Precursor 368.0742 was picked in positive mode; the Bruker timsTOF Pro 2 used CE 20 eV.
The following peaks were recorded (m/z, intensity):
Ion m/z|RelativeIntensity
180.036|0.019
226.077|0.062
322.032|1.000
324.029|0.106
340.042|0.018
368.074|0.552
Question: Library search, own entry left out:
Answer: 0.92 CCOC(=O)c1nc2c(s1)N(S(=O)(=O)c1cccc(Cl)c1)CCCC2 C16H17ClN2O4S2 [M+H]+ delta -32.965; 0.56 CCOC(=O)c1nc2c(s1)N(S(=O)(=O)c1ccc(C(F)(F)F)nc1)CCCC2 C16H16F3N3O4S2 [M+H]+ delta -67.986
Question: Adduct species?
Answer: [M+H]+
Question: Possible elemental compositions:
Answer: C11H20ClF2NO6S (+0.4 ppm), C16H13N7S2 (-1.3 ppm), C15H17N3O4S2 (+2.4 ppm); 138 CHNOPSFCl formulas within 10 ppm
Question: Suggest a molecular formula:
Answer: C15H17N3O4S2
Question: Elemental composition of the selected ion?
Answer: C15H18N3O4S2+
Question: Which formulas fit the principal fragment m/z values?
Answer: 322.032 C13H12N3O3S2+, 226.077 C10H14N2O2S+
Question: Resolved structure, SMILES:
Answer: CCOC(=O)c1nc2c(s1)N(S(=O)(=O)c1cccnc1)CCCC2
